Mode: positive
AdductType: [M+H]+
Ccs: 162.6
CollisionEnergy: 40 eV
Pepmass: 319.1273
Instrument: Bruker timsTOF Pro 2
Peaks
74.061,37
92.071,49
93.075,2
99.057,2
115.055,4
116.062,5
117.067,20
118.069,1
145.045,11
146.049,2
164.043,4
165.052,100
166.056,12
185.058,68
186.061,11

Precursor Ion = C14H18F3N2O3+
Fragments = 185.058 C10H8F3+; 164.043 C10H6F2+; 145.045 C10H6F+; 117.067 C4H9N2O2+; 116.062 C9H8+; 115.055 C9H7+; 92.071 C3H10NO2+; 74.061 C3H8NO+
Formula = C14H17F3N2O3
Groups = alcohol; urea; benzene ring; trifluoromethyl
Smiles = C(F)(F)(F)C1(NC(=O)NC(CO)CO)CCc2ccccc21
